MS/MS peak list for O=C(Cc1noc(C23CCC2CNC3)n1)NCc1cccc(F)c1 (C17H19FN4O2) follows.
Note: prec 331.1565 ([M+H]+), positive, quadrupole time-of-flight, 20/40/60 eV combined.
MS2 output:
```text
83.030 (88)
94.066 (60)
96.082 (149) C6H10N+
109.045 (1000) C7H6F+
208.089 (55) C10H11FN3O+
221.104 (46) C10H13N4O2+
331.157 (965) C17H20FN4O2+
```
Ion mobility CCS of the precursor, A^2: 173.3
